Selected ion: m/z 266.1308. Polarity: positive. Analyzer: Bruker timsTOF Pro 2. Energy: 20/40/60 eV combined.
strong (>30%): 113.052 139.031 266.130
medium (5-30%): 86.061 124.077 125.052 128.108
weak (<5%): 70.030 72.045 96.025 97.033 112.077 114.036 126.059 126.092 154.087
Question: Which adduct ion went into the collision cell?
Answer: [M+H]+
Question: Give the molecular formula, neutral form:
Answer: C13H16FN3O2
Question: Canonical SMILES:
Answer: O=C(Nc1ccncc1F)N1CCOCC1C1CC1
Question: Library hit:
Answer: 3-cyclopropyl-N-(3-fluoropyridin-4-yl)morpholine-4-carboxamide
